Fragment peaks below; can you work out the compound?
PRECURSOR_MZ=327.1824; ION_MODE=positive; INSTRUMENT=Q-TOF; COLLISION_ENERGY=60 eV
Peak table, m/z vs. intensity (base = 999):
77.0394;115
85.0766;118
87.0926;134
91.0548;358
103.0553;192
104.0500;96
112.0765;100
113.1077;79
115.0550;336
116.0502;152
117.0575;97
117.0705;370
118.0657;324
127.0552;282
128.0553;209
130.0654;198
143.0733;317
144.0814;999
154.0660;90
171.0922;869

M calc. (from [M+H]+): 327.1824 - 1.0073 = 326.1751 Da
Mass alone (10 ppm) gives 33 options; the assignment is C18H22N4O2, error +2.6 ppm, RDBE 10.
Going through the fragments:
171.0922 C11H11N2+, loss of C7H12N2O2
154.0660 C11H8N+, loss of C7H15N3O2
113.1077 C6H13N2+, loss of C12H10N2O2
112.0765 C6H10NO+, loss of C12H13N3O
87.0926 C4H11N2+, loss of C14H12N2O2
85.0766 C4H9N2+, loss of C14H14N2O2
77.0394 C6H5+, loss of C12H18N4O2; phenyl
Fragmentation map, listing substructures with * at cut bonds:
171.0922 *C(C)n1cc(-c2ccccc2)cn1
112.0765 *CCN(CC*)C(C)=O
87.0926 *N1CCN(*)CC1
85.0766 *N1CCN(*)CC1
Pretty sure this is CC(=O)N1CCN(C(=O)C(C)n2cc(-c3ccccc3)cn2)CC1 - formula checks out as C18H22N4O2.
